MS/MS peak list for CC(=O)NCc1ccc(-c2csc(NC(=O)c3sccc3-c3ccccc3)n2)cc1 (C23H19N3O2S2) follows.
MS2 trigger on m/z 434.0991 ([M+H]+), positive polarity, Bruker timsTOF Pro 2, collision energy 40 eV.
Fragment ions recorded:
```text
115.0550 / 5;
159.0271 / 7 <C10H7S+>;
187.0222 / 100 <C11H7OS+>;
375.0628 / 3 <C21H15N2OS2+>
```
CCS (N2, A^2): 208.8
